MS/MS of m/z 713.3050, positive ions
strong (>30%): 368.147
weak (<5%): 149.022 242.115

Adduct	[2M+Na]+
Formula	C19H23NO5
Precursor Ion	C38H46N2NaO10+
Fragments	368.147 C19H23NNaO5+
Smiles	O=C(O)C1CC(C(=O)N(Cc2ccc3c(c2)OCO3)C2CCCC2)C1
Name	(1s,3s)-3-{[(1,3-dioxaindan-5-yl)methyl](cyclopentyl)carbamoyl}cyclobutane-1-carboxylic acid
Instrument	Bruker timsTOF Pro 2
Collision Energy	40 eV
Ccs	254.4
